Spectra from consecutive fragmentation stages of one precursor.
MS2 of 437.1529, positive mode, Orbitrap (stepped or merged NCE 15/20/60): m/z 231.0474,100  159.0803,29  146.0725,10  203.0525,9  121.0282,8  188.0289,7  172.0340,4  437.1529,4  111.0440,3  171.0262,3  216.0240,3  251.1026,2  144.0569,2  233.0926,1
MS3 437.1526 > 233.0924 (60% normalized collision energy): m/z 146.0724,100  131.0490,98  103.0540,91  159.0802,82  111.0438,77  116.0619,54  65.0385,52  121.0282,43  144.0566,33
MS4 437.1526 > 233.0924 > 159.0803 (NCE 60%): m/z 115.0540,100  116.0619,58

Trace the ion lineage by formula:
C24H25N2O4S+ -(C12H12OS)-> C12H13N2O3+ -(CH2N2O2)-> C11H11O+
ADDUCT: [M+H]+
FORMULA: C24H24N2O4S
SMILES: c1(-c2ccc(OC)cc2)cc(C(=O)N2CCN(C(=O)c3cccc(O)c3)CC2)sc1C
